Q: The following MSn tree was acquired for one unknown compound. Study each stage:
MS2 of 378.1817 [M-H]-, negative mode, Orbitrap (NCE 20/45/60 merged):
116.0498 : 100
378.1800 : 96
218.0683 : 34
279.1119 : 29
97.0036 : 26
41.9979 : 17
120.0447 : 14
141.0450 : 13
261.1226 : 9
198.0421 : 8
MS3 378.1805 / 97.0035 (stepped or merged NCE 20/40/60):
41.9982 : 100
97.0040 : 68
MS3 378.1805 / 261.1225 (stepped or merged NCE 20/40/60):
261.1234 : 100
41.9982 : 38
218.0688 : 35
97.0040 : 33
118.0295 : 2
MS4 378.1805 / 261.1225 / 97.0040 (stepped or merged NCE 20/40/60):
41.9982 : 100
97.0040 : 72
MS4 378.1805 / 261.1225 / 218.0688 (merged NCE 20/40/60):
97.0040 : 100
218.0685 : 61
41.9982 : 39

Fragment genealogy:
C22H24N3O3-, minus C8H7N gives C14H17N2O3-, minus C3H7 gives C11H10N2O3-
1. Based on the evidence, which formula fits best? C22H25N3O3
2. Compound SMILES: COc1ccc(CNC(=O)C(NC(=O)c2cc3ccccc3[nH]2)C(C)C)cc1
3. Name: EiM08-08769
